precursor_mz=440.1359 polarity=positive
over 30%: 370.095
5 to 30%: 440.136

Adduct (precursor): [M+H]+. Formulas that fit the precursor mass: C16H24ClF6N3S (+0.6 ppm), C23H22ClN3O4 (-2.9 ppm), C11H28Cl2FN9S2 (+3.7 ppm); 120 CHNOPSFCl formulas within 5 ppm. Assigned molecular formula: C23H22ClN3O4. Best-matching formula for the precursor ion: C23H23ClN3O4+. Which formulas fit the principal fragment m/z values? 370.095 C19H17ClN3O3+. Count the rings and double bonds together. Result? 14. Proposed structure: c12ccc(NC(=O)c3c(-c4ccccc4Cl)noc3C)cc1OCC(C)(C)C(=O)N2C. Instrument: Orbitrap ID-X. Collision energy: NCE 20%.
